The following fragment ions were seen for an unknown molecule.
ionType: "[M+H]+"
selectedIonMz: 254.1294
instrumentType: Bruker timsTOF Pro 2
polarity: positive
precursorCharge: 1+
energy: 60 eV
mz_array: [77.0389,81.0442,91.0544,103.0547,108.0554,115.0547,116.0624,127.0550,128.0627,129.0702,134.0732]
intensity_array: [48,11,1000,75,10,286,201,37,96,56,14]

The [M+H]+ assignment implies a neutral mass of 254.1294 - 1.0073 = 253.1221 Da.
Of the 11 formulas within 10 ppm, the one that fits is C15H15N3O (+2.4 ppm, RDBE 10).
Key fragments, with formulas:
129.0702 C10H9+, loss of C5H7N3O
128.0627 C10H8+, loss of C5H8N3O
127.0550 C10H7+, loss of C5H9N3O
116.0624 C9H8+, loss of C6H8N3O
115.0547 C9H7+, loss of C6H9N3O
103.0547 C8H7+, loss of C7H9N3O
91.0544 C7H7+, loss of C8H9N3O; benzyl/tropylium
77.0389 C6H5+, loss of C9H11N3O; phenyl
Bond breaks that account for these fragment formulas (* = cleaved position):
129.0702 *C1(Cc2ccccc2)CC1
91.0544 *Cc1ccccc1
77.0389 *c1ccccc1
With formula C15H15N3O, the structure that explains the spectrum is O=C(Nc1cnccn1)C1(Cc2ccccc2)CC1.
